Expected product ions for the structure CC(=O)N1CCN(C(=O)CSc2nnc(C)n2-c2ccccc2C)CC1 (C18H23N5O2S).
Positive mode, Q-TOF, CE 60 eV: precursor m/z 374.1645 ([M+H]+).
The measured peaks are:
69.0449 (999), 85.0765 (270), 91.0542 (286), 97.0402 (96), 99.0918 (138), 112.0764 (83), 116.0487 (84), 117.0488 (111), 131.0615 (330), 132.0809 (95), 133.0775 (95), 136.0217 (215), 159.0591 (99), 163.0331 (203), 172.0874 (359), 174.1030 (485), 184.0883 (229), 204.0604 (125), 218.0751 (179), 246.0701 (431)
CCS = 180.8
